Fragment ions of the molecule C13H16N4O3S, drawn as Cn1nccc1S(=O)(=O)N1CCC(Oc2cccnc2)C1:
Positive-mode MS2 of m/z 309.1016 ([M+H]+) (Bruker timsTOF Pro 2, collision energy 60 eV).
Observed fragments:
145.007 29 C4H5N2O2S+
97.043 156
96.045 999 C5H6NO+
78.034 69 C5H4N+
68.050 70 C4H6N+
Ion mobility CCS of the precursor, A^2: 167.0
